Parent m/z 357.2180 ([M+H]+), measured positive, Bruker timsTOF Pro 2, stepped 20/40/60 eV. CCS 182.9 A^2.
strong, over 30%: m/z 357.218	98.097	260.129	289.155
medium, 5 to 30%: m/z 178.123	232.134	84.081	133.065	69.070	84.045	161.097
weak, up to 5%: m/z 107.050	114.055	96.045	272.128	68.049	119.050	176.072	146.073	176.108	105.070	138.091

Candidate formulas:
C21H28N2O3 (+2.1 ppm), C21H28F4 (-5.6 ppm), C16H34FO5P (-5.8 ppm), C16H34F2N2S2 (-6.8 ppm), C17H24N8O (+9.6 ppm); 41 CHNOPSFCl formulas within 10 ppm
Give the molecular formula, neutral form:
C21H28N2O3
What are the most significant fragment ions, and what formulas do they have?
289.155 C16H21N2O3+, 260.129 C15H18NO3+, 232.134 C14H18NO2+, 178.123 C11H16NO+, 98.097 C6H12N+
Which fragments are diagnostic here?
84.081 = tetrahydropyridinium (piperidine type)
From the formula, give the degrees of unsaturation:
9
Functional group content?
amide, lactam, phenol, benzene ring, piperidine
Which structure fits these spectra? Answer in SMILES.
O=C1CC(C(=O)N2CCC(c3ccc(O)cc3)CC2)CN1C1CCCC1
